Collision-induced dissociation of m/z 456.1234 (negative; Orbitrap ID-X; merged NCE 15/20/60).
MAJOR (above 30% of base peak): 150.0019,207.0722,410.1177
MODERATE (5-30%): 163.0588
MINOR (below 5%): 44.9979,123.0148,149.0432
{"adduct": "[M+HCOO]-", "formula": "C21H21N3O4S", "smiles": "CCCCC(=O)Nc1ccc(SCc2nnc(-c3ccc4c(c3)OCO4)o2)cc1", "name": "N-[4-({[5-(2H-1,3-BENZODIOXOL-5-YL)-1,3,4-OXADIAZOL-2-YL]METHYL}SULFANYL)PHENYL]PENTANAMIDE"}
